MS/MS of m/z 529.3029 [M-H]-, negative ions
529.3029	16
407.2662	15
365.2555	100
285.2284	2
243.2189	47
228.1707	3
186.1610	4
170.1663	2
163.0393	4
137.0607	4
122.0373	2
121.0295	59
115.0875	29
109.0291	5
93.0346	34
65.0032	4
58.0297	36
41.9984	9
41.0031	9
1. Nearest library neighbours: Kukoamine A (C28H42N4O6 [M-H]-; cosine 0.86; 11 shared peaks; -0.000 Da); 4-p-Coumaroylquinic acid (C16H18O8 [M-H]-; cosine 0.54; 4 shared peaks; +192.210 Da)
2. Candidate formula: C28H42N4O6
3. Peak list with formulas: 365.2555 C19H33N4O3-, 243.2189 C12H27N4O-, 121.0295 C7H5O2-, 93.0346 C6H5O-, 58.0297 C2H4NO-
4. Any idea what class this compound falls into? Benzenoids > Phenols
5. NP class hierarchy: Alkaloids > Ornithine alkaloids
6. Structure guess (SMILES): NCCCN(CCCCNCCCNC(=O)CCc1ccc(O)c(O)c1)C(=O)CCc1ccc(O)c(O)c1
7. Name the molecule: Kukoamine B
8. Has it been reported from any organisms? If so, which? Solanum tuberosum, Lycium chinense
9. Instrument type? Orbitrap ID-X, MSn scans merged into one pseudo-MS2
10. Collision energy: NCE 20/40/60 merged
